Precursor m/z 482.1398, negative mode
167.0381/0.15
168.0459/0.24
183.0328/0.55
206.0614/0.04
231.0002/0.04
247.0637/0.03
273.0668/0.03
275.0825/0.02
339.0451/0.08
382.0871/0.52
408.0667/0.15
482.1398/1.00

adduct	[M-H]-
formula	C24H25N3O6S
rdbe	14
groups	lactam, aniline nitrogen, sulfonamide, carbamate, benzene ring
smiles	CC(C)(C)OC(=O)NCCOc1cccc(NS(=O)(=O)c2ccc3c4c(cccc24)C(=O)N3)c1
instrument	Bruker timsTOF Pro 2
collision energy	stepped 20/40/60 eV
ccs	212.6
